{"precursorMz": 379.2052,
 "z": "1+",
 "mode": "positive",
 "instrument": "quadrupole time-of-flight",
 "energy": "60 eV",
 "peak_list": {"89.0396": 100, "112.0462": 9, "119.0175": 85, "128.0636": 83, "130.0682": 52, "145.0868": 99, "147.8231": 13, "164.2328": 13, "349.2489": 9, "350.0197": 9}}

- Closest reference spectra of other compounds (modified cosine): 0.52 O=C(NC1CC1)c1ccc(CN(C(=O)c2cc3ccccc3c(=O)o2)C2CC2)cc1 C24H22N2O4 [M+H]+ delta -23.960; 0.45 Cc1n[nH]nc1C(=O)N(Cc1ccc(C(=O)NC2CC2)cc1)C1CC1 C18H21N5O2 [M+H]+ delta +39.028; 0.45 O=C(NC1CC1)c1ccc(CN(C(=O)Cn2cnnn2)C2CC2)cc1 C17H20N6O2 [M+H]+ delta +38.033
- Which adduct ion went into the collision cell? [M+H]+
- Formulas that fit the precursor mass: C20H30N2O3S (+0.6 ppm), C10H26ClF3N10 (-0.9 ppm), C23H26F4 (+2.3 ppm), C21H31O4P (+5.1 ppm), C12H26F4N6O3 (-6.2 ppm); 60 CHNOPSFCl formulas within 10 ppm
- Formula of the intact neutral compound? C20H30N2O3S
- Resolved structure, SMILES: O=S1(=O)CCC(N(C(=O)c2ccc(CN(CC)C(C)C)cc2)C2CC2)C1
